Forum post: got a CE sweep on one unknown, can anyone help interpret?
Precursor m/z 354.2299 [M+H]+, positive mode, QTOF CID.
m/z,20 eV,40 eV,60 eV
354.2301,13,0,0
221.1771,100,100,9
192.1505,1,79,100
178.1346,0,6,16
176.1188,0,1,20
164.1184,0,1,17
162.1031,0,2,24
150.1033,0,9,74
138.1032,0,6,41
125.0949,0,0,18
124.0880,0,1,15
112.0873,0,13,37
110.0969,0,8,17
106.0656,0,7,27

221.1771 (C12H21N4+) dominates at low energy and 192.1505 (C11H18N3+) at high energy.
Q: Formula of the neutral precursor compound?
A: C20H27N5O
Q: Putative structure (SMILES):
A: CC(C)c1n[nH]c(C2CN(C(=O)c3[nH]ccc3C3CC3)CC2C2CC2)n1
